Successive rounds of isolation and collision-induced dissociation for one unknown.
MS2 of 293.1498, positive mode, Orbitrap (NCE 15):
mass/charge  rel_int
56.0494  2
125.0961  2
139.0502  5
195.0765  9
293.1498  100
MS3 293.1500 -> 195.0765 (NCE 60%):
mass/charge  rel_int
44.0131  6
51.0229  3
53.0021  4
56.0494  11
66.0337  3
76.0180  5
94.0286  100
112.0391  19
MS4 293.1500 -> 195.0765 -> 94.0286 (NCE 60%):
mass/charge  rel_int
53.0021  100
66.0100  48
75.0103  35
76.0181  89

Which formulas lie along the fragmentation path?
C15H21N2O4+ -(C6H10O)-> C9H11N2O3+ -(C4H7NO2)-> C5H4NO+
Adduct	[M+H]+
Formula	C15H20N2O4
Smiles	C1CC2(CCO1)CC(NC(=O)c1cncc(O)c1)CCO2
